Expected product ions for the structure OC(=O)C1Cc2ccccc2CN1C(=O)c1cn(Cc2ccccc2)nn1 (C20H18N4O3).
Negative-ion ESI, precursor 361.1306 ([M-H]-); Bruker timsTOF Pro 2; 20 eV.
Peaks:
    m=130.0658 i=3 C9H8N-
    m=158.0611 i=4 C10H8NO-
    m=176.0712 i=7 C10H10NO2-
    m=198.0821 i=3
    m=200.0716 i=100
    m=211.0506 i=3
    m=289.1360 i=51
    m=315.1119 i=2
    m=361.1321 i=66 C20H17N4O3-
Collision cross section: 188.6
